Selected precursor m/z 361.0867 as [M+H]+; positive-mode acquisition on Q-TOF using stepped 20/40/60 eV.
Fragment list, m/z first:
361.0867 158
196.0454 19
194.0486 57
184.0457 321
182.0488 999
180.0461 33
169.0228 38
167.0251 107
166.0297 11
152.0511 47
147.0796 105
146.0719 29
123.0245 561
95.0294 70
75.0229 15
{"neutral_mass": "360.0789", "candidate_formulas": "C14H14F6O4 (-0.6 ppm), C12H17ClF4N4S (-1.2 ppm), C17H14ClFN4O2 (+1.4 ppm), C15H13FN6O2S (-2.9 ppm), C23H11F3O (+9.0 ppm); 135 CHNOPSFCl formulas within 10 ppm", "formula": "C17H14ClFN4O2", "precursor_ion": "C17H15ClFN4O2+", "smiles": "Cn1c(NC(=O)CNC(=O)c2ccccc2F)nc2cc(Cl)ccc21"}
